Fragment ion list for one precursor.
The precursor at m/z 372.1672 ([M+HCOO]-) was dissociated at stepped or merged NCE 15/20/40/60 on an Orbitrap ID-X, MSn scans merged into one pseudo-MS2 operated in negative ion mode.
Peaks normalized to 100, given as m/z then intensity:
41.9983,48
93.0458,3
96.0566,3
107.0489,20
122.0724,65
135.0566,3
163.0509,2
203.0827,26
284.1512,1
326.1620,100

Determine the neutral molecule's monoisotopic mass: 327.1695
Major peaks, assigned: 326.1620 C17H20N5O2-; 203.0827 C11H11N2O2-; 122.0724 C6H8N3-; 107.0489 C5H5N3-; 41.9983 CNO-
Molecular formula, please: C17H21N5O2
Anyone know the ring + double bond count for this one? 10
Give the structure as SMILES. CCc1nc(C(C)NC(=O)c2ccc3c(c2)CCN3C(C)=O)n[nH]1
Identified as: 1-acetyl-N-[1-(5-ethyl-1H-1,2,4-triazol-3-yl)ethyl]-2,3-dihydro-1H-indole-5-carboxamide
